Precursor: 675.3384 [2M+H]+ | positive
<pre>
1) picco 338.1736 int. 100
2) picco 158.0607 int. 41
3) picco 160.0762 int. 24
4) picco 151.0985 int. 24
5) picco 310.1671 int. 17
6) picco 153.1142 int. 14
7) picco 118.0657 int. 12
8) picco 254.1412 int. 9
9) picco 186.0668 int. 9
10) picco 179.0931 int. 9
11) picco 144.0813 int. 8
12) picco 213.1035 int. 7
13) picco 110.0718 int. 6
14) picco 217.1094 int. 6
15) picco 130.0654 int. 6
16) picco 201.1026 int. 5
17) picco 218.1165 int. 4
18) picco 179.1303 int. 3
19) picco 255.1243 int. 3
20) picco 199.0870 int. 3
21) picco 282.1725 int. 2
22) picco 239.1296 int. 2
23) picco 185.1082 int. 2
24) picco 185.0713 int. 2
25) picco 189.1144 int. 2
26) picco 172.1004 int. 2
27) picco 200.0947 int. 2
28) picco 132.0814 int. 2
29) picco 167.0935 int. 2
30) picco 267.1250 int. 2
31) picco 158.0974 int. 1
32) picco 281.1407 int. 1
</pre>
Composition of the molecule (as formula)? C17H19N7O. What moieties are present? amide, benzene ring. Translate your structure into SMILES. CCc1nnc2n1CCN(C(=O)c1nnn(-c3ccccc3)c1C)C2. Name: 4-{3-ethyl-5H,6H,7H,8H-[1,2,4]triazolo[4,3-a]pyrazine-7-carbonyl}-5-methyl-1-phenyl-1H-1,2,3-triazole. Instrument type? Bruker timsTOF Pro 2. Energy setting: 60 eV. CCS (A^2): 243.9.
